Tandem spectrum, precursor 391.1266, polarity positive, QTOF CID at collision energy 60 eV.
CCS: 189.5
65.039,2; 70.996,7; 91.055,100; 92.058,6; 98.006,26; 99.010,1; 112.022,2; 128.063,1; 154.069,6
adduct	[M+H]+
candidate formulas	C18H19F5N2S (+1.1 ppm), C18H22N4O2S2 (+2.3 ppm), C18H22F3O4P (-3.7 ppm), C19H23N2O3PS (+6.7 ppm); 155 CHNOPSFCl formulas within 10 ppm
formula	C18H22N4O2S2
fragments	154.069 C8H12NS+; 98.006 C4H4NS+; 91.055 C7H7+
diagnostic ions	91.055 = benzyl/tropylium
smiles	Cc1nnc(S(=O)(=O)Cc2csc(C(C)(C)C)n2)n1Cc1ccccc1
name	4-benzyl-3-[(2-tert-butyl-1,3-thiazol-4-yl)methanesulfonyl]-5-methyl-4H-1,2,4-triazole
